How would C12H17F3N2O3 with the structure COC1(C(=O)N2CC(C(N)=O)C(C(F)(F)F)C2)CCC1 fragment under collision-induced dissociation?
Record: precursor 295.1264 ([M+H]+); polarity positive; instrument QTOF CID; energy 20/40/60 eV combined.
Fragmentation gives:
81.0345 2
85.0658 100 "C5H9O+"
113.0602 3 "C6H9O2+"
132.0812 2 "C9H10N+"
136.0370 2 "C5H5F3N+"
138.0530 4 "C5H7F3N+"
150.0917 10 "C9H12NO+"
166.0480 12 "C6H7F3NO+"
183.0751 26 "C6H10F3N2O+"
218.0794 4 "C10H11F3NO+"
219.0872 2 "C10H12F3NO+"
235.1062 3 "C10H14F3N2O+"
243.0942 8 "C11H13F2N2O2+"
246.0747 8 "C11H11F3NO2+"
263.1008 86 "C11H14F3N2O2+"
295.1273 10 "C12H18F3N2O3+"
Ion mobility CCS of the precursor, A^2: 156.9
